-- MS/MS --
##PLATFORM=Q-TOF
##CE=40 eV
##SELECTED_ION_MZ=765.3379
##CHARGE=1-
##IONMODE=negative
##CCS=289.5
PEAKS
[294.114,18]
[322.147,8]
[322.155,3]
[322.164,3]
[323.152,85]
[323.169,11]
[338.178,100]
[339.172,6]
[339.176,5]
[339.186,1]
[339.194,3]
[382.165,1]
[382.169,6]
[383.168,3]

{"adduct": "[2M-H]-", "neutral_mass": "383.1733", "precursor_ion": "C44H49N2O10-", "formula": "C22H25NO5", "rdbe": "11", "smiles": "c1ccccc1C1(C(=O)O)CCN(C(=O)c2ccc(OCC)c(OC)c2)CC1"}
